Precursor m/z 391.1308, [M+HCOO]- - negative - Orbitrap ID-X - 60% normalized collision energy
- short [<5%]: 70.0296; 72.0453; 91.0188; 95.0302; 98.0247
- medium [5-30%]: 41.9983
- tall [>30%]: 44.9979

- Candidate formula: C18H19FN2O4
- Note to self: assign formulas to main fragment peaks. 72.0453 C3H6NO-, 44.9979 CHO2-, 41.9983 CNO-
- Identify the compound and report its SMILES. C(=O)(NCc1ccc(F)cc1)NCC(C)(O)c1ccc2c(c1)OCO2
